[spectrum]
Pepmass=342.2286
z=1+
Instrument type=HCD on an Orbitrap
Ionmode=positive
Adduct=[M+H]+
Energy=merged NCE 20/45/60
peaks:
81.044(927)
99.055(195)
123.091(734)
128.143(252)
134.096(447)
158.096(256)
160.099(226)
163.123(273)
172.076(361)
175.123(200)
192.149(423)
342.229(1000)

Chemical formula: C19H27N5O. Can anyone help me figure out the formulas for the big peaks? 192.149 C11H18N3+; 175.123 C11H15N2+; 163.123 C10H15N2+; 160.099 C10H12N2+; 158.096 C11H12N+; 134.096 C9H12N+; 123.091 C7H11N2+; 81.044 C4H5N2+. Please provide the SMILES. C(C(=O)N1CCc2nc(C(C)(C)C)ncc2C1)c1ccn(C(C)C)n1.
